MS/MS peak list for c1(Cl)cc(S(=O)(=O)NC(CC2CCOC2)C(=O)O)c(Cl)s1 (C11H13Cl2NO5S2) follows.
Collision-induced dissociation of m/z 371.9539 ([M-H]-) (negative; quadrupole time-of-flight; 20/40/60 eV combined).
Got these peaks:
# Product m/z  Rel. Int.  label
371.9537  39  C11H12Cl2NO5S2-
307.9826  16  C10H11ClNO4S2-
229.8910  22  C4H2Cl2NO2S2-
214.8802  27  C4HCl2O2S2-
208.0433  4
193.9144  6  C4HClNO2S2-
180.9185  5  C4H2ClO2S2-
150.9181  11  C4HCl2S-
114.9421  100  C4ClS-
93.9762  4
